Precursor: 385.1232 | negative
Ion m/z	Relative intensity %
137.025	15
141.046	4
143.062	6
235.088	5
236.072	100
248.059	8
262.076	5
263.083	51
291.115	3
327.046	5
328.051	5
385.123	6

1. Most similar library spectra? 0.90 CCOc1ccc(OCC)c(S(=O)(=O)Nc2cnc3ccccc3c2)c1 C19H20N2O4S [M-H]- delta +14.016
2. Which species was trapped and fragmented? [M-H]-
3. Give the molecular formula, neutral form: C20H22N2O4S
4. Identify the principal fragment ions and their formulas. 328.051 C16H12N2O4S-; 327.046 C16H11N2O4S-; 143.062 C9H7N2-; 141.046 C9H5N2-
5. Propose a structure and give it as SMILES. CCOc1cc(S(=O)(=O)Nc2cnc3ccccc3c2)c(OCC)cc1C
6. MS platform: Bruker timsTOF Pro 2
7. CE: 40 eV
8. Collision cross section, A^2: 191.6
